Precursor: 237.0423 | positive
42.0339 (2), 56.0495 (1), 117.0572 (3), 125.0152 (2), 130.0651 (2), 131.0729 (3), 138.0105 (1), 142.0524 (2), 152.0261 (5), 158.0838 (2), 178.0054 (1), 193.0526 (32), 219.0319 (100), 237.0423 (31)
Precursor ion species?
[M+H]+
Possible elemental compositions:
C11H9ClN2O2 (-1.0 ppm), C8H12O6S (-1.8 ppm), C7H7F3N4S (+2.8 ppm), C9H13FO2S2 (+3.9 ppm); 11 CHNOPSFCl formulas within 5 ppm
Best-fit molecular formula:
C11H9ClN2O2
Q: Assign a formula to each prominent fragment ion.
219.0319 C11H8ClN2O+; 193.0526 C10H10ClN2+
Neutral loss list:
H2O (water) to 219.0319, CO2 (carbon dioxide) to 193.0526
Fingerprint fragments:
125.0152 = chlorobenzyl
In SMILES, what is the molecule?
Cn1cc(C(=O)O)c(-c2ccccc2Cl)n1
Instrument:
Orbitrap ID-X
Energy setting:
NCE 30%
